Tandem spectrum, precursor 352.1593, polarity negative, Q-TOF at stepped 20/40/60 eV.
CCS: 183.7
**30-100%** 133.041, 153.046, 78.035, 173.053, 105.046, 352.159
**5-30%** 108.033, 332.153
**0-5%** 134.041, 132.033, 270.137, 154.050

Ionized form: [M-H]-. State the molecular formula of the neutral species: C16H21F2N5O2. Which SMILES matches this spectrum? Cc1nn(C)c(C)c1CCNC(=O)Nc1cccnc1OCC(F)F.
